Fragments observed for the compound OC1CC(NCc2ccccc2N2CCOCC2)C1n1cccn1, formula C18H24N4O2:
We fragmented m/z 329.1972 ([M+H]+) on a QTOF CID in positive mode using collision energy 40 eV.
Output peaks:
+++ 30-100%: 146.097 [C10H12N+]; 148.113 [C10H14N+]; 176.108 [C11H14NO+] | ++ 5-30%: 118.065 [C8H8N+]; 120.081 [C8H10N+]; 131.074 [C9H9N+]; 132.081 [C9H10N+]; 133.089 [C9H11N+]
CCS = 174.5
